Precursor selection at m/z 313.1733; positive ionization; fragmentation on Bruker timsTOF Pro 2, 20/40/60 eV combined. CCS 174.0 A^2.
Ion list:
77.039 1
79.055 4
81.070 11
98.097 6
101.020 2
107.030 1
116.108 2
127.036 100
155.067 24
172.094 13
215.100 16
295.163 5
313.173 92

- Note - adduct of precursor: [M+H]+
- What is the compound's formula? C16H22F2N2O2
- Predicted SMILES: C(C)(CNC(=O)NC1CCC(O)CC1)c1ccc(F)c(F)c1
